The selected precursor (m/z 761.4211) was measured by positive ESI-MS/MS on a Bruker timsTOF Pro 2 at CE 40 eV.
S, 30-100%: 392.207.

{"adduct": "[2M+Na]+", "formula": "C20H27N5O2", "rdbe": "10"}
